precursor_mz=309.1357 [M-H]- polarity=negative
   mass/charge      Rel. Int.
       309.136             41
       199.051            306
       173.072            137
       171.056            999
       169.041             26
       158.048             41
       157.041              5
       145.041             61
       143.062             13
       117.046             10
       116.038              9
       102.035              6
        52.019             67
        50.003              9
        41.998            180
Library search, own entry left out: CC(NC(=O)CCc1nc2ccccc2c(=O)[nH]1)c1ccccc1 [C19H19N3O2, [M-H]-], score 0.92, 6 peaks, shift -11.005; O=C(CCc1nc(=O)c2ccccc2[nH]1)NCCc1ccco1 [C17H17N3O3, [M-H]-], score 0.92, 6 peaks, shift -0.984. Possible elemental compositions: C17H18N4O2 (0.0 ppm), C9H19F5N4O2 (+0.5 ppm), C17H26OS2 (+1.5 ppm), C11H24Cl2N6 (-3.1 ppm); 17 CHNOPSFCl formulas within 5 ppm. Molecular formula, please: C17H18N4O2. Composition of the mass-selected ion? C17H17N4O2-. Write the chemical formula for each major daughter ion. 199.051 C11H7N2O2-, 173.072 C10H9N2O-, 171.056 C10H7N2O-, 158.048 C9H6N2O-, 145.041 C8H5N2O-, 52.019 C3H2N-, 41.998 CNO-. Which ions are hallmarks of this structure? 41.998 = cyanate. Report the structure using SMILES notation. Cn1cccc1CNC(=O)CCc1nc(=O)c2ccccc2[nH]1. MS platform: Orbitrap ID-X, MSn scans merged into one pseudo-MS2. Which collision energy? merged NCE 20/40/45/60.
